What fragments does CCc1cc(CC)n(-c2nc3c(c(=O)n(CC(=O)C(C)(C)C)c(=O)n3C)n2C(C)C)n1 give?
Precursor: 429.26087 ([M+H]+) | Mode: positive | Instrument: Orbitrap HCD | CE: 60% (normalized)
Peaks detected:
Large, over 30%: m/z 81.06950 [C6H9+] 83.02355 137.10692 153.10175 164.11791 218.13965 228.12399 289.14063 [C13H17N6O2+] 301.14074 [C14H17N6O2+]
Medium, 5 to 30%: m/z 79.05379 [C6H7+] 125.10679 [C7H13N2+] 244.11867
